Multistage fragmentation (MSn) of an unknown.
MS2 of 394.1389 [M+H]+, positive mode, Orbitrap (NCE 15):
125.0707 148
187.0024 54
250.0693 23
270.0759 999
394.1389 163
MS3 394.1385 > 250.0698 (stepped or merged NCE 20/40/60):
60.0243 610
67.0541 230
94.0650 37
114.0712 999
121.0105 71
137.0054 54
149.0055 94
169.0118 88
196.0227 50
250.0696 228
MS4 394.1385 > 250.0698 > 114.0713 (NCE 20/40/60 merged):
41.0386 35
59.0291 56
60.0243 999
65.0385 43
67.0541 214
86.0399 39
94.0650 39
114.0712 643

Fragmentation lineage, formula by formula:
C19H22F2N3O2S+ -(C6H9FN2O)-> C13H13FNOS+
1. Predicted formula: C19H21F2N3O2S
2. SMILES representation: Cc1cc(OC2CCCN(C(=O)c3ccccc3SC(F)F)C2)nc(C)n1
